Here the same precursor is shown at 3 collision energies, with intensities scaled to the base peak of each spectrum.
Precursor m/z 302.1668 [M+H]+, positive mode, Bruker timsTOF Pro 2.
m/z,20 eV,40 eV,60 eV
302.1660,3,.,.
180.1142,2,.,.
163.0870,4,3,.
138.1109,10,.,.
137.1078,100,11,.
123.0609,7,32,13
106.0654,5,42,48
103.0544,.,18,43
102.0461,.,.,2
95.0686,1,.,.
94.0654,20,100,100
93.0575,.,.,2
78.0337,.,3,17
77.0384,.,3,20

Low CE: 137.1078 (C8H13N2+) most intense. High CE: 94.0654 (C6H8N+) most intense.
Deduce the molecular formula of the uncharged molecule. C17H20FN3O. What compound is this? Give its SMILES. CC(NC(=O)N(C)CCc1ccccn1)c1ccc(F)cc1. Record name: 1-[1-(4-fluorophenyl)ethyl]-3-methyl-3-[2-(pyridin-2-yl)ethyl]urea.
